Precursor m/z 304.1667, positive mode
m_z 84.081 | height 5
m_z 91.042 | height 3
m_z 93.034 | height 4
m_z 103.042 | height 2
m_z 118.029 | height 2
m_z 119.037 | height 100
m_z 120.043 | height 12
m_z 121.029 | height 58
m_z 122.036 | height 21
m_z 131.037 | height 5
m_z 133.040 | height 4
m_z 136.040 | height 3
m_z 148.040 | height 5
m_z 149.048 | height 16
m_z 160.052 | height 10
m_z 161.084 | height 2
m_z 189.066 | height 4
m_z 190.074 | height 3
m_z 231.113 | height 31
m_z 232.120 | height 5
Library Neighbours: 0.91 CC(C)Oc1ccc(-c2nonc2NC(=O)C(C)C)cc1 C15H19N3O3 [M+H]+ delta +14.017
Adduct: [M+H]+
Neutral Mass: 303.1583
Formula: C16H21N3O3
Rdbe: 8
Smiles: CCCCC(=O)Nc1nonc1-c1ccc(OC(C)C)cc1
Instrument: Bruker timsTOF Pro 2
Collision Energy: 40 eV
